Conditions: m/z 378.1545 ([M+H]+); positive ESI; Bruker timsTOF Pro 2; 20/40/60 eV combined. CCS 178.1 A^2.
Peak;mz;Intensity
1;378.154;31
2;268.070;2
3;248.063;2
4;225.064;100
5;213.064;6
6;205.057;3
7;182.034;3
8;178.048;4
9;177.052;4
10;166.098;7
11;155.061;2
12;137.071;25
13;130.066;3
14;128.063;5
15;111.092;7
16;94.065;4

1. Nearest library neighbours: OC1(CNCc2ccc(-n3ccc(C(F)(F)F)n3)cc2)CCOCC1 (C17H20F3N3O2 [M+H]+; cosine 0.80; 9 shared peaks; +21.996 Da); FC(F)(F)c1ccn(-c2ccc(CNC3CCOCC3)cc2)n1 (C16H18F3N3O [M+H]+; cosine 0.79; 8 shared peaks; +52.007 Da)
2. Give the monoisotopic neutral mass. 377.1463
3. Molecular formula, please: C18H18F3N5O
4. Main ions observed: 225.064 C11H8F3N2+, 137.071 C7H9N2O+, 111.092 C6H11N2+
5. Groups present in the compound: nitrile, urea, benzene ring, piperidine, pyrazole, trifluoromethyl
6. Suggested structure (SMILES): N#CC1CCN(C(=O)NCc2ccc(-n3ccc(C(F)(F)F)n3)cc2)CC1
7. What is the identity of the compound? 4-cyano-N-({4-[3-(trifluoromethyl)-1H-pyrazol-1-yl]phenyl}methyl)piperidine-1-carboxamide
